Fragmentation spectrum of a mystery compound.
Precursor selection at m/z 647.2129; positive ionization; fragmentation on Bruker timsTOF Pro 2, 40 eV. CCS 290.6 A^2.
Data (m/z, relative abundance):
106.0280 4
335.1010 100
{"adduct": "[2M+Na]+", "formula": "C17H16N2O4", "smiles": "O=C(NC1(C(=O)O)CC1)c1cccc(OCc2cccnc2)c1"}
